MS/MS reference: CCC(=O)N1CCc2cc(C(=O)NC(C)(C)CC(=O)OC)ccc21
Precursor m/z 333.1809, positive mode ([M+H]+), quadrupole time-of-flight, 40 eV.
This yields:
118.0661|6, 146.0610|100, 202.0867|20
CCS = 184.6
